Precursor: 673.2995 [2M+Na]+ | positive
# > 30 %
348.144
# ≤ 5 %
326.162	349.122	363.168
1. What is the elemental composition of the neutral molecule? C17H19N5O2
2. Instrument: Bruker timsTOF Pro 2
3. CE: 40 eV
4. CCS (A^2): 243.8
